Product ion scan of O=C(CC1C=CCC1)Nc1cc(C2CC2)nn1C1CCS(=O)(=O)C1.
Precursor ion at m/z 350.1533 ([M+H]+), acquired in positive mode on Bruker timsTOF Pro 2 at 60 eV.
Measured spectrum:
ABUNDANT (> 30 %): m/z 96.057, 119.017, 124.087
LESS ABUNDANT (5–30 %): m/z 80.050, 107.062, 122.035, 148.088, 150.103
